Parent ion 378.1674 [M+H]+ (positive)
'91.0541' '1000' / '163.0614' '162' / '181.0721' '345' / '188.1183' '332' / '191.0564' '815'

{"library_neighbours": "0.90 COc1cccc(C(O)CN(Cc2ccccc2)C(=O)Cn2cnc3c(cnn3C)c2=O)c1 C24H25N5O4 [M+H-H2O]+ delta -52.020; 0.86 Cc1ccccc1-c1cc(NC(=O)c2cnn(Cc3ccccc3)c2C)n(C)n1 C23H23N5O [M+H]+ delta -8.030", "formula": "C19H19N7O2", "diagnostic_ions": "91.0541 = benzyl/tropylium", "smiles": "Cc1cc(NC(=O)Cn2cnc3c(cnn3C)c2=O)n(Cc2ccccc2)n1", "instrument": "Orbitrap ID-X", "collision_energy": "NCE 30%"}
